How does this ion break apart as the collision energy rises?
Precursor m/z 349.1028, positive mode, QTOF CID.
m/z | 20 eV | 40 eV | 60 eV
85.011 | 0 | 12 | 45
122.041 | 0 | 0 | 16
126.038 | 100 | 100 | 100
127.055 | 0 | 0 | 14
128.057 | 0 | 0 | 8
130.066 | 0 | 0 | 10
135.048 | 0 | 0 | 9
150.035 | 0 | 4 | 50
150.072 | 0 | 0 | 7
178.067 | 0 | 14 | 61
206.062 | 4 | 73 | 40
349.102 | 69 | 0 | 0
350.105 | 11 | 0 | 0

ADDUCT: [M+H]+
FORMULA: C17H17FN2O3S
SMILES: Cc1nc(C)c(COC(=O)c2cc(N3CCCC3=O)ccc2F)s1
